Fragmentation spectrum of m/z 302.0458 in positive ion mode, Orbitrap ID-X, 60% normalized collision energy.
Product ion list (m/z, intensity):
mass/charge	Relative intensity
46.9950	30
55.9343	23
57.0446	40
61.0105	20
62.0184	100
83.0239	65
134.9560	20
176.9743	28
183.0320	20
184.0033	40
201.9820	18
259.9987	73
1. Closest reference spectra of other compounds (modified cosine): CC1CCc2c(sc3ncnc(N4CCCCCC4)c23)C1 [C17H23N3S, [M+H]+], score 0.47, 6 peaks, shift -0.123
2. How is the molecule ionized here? [M+H]+
3. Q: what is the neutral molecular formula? C12H13Cl2N3O2
4. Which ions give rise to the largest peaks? 259.9987 C9H8Cl2N3O2+, 83.0239 C3H3N2O+
5. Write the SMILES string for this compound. Cc1n[nH]c(=O)n1-c1cc(OC(C)C)c(Cl)cc1Cl
